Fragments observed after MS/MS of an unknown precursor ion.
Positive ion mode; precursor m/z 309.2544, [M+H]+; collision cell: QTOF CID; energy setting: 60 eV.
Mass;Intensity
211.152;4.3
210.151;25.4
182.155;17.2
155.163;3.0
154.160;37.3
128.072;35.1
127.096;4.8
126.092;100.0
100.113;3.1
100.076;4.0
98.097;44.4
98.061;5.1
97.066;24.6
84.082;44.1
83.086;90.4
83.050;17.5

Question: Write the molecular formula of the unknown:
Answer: C18H32N2O2
Question: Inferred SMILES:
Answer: CC(C(=O)N1CCC(C)(C)C1)C(C)C(=O)N1CCC(C)(C)C1
